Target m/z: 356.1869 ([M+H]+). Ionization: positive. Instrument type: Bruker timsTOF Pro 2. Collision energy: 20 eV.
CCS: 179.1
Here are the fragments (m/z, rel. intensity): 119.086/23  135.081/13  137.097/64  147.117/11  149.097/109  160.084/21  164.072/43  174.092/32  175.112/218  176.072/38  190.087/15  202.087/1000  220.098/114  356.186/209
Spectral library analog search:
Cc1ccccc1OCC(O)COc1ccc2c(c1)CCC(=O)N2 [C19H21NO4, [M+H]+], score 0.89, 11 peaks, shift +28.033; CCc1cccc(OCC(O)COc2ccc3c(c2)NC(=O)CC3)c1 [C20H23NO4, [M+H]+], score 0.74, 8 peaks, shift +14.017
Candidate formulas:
C16H28F3NO2S (+1.0 ppm), C11H23F6N5O (-3.0 ppm), C21H25NO4 (+3.6 ppm), C16H23F2N5O2 (-6.6 ppm); 43 CHNOPSFCl formulas within 10 ppm
Formula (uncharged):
C21H25NO4
What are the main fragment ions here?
220.098 C12H14NO3+, 202.087 C12H12NO2+, 176.072 C10H10NO2+, 175.112 C12H15O+, 174.092 C11H12NO+, 164.072 C9H10NO2+, 149.097 C10H13O+, 137.097 C9H13O+
Loss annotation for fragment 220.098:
C9H12O
Structural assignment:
Cc1ccc(C)c(OCC(O)COc2ccc3c(c2)NC(=O)CC3)c1C
